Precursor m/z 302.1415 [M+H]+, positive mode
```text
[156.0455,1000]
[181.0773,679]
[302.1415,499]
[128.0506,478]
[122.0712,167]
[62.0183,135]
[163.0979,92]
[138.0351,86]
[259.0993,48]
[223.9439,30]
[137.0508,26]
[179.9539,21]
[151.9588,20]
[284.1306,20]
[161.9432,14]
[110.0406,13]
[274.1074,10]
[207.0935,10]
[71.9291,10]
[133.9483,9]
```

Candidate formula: C15H16FN5O
2D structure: Cc1cc(F)cnc1C(=O)N1CCN(c2ncccn2)CC1
Instrument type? Orbitrap ID-X
Energy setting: NCE 30%
